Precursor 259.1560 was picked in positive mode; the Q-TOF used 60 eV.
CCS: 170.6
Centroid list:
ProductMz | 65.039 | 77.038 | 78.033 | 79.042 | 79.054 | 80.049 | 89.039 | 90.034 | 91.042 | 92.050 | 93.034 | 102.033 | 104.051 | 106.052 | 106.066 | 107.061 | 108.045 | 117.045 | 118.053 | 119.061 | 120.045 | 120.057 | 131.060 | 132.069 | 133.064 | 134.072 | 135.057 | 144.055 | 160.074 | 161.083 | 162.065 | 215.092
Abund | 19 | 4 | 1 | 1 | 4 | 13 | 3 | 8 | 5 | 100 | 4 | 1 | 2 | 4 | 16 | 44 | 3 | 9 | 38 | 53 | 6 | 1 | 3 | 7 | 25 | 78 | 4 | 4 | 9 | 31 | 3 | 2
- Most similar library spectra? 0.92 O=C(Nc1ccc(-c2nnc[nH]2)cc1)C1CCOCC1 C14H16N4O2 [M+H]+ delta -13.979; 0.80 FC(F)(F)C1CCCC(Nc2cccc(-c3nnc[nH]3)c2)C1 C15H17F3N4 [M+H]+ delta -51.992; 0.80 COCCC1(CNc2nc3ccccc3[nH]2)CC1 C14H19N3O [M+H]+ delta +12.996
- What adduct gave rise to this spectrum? [M+H]+
- Candidate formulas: C6H20ClFN8 (+1.5 ppm), C14H18N4O (+2.6 ppm), C9H18F4N4 (+7.6 ppm), C13H22O5 (+7.7 ppm); 10 CHNOPSFCl formulas within 10 ppm
- Which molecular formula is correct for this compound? C14H18N4O
- Tentative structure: CCC(CC)C(=O)Nc1ccc(-c2nnc[nH]2)cc1
